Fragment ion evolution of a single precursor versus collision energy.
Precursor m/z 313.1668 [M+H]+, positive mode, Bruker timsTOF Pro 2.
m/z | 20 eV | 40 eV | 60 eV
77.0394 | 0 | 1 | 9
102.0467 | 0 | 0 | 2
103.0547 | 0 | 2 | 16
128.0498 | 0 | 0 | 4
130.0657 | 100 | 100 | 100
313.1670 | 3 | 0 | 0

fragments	130.0657 C9H8N+
formula	C17H20N4O2
smiles	Cc1noc(C2CCC(CNCc3cccc4cc[nH]c34)O2)n1
